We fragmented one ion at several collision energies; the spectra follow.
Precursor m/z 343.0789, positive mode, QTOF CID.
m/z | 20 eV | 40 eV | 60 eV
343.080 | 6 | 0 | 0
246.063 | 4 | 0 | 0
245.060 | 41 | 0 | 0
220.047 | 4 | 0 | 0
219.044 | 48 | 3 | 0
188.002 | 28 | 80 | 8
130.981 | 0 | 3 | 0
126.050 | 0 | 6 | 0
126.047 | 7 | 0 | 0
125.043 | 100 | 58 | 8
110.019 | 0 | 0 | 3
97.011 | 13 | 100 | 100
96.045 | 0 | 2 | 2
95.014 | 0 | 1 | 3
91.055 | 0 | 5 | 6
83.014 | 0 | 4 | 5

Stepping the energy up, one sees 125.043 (C7H9S+) lose its lead to 97.011 (C5H5S+).
Precursor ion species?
[M+H]+
Deduce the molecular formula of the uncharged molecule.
C14H18N2O4S2
Connectivity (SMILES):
CNS(=O)(=O)c1cc(C(=O)N(C)C(C)Cc2cccs2)co1
